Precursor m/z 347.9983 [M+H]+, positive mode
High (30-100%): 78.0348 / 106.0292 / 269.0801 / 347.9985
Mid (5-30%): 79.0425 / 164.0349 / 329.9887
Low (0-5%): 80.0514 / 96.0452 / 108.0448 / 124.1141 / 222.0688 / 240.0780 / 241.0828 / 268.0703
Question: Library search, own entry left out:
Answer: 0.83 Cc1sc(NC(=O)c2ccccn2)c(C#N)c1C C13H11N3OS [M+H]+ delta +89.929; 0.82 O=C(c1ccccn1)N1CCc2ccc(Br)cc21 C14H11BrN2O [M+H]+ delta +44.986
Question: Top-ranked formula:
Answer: C14H10BrN3O3
Question: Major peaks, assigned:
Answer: 269.0801 C14H11N3O3+; 106.0292 C6H4NO+; 78.0348 C5H4N+
Question: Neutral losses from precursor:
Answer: Br (a bromine radical) to 269.0801
Question: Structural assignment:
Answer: O=C1COc2cc(NC(=O)c3ccccn3)c(Br)cc2N1
Question: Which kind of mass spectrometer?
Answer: Bruker timsTOF Pro 2
Question: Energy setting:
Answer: stepped 20/40/60 eV
Question: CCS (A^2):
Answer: 173.0
